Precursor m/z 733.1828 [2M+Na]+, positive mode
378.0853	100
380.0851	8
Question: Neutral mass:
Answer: 355.0966
Question: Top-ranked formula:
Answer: C16H16F3N3OS
Question: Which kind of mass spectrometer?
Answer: Bruker timsTOF Pro 2
Question: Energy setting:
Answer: 40 eV
Question: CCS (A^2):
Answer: 243.0
